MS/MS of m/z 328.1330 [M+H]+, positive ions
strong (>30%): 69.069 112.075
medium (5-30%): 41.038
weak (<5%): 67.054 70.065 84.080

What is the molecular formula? C14H21N3O4S
Annotate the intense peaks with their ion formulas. 112.075 C6H10NO+, 84.080 C5H10N+, 69.069 C5H9+, 41.038 C3H5+
Unsaturation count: 6
Annotation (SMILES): CN(C)S(=O)(=O)Nc1cccc(OC(=O)N2CCCCC2)c1
MS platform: Orbitrap ID-X
Energy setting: NCE 60%
